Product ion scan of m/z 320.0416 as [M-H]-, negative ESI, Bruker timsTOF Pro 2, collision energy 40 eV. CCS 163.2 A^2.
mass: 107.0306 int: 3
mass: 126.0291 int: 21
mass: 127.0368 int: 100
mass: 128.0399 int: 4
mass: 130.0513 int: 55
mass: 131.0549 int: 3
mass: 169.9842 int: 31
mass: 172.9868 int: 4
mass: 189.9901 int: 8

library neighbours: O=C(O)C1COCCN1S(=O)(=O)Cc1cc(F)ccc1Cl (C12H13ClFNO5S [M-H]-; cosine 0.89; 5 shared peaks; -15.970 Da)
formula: C12H13F2NO5S
fragments: 189.9901 C7H4F2O2S-, 169.9842 C7H3FO2S-, 130.0513 C5H8NO3-, 127.0368 C7H5F2-, 126.0291 C7H4F2-
rdbe: 6
smiles: O=C(O)C1COCCN1S(=O)(=O)Cc1cccc(F)c1F
